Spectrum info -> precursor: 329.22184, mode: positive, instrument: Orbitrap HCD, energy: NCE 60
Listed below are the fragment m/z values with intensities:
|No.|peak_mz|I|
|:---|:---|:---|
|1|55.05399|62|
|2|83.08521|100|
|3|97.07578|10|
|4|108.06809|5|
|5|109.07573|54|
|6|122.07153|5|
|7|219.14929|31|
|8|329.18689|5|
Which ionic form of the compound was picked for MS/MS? [M+H]+. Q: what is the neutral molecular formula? C20H28N2O2. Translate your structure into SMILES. O=C(Nc1ccc(NC(=O)C2CCCCC2)cc1)C1CCCCC1. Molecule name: N-{4-[(cyclohexylcarbonyl)amino]phenyl}cyclohexanecarboxamide.
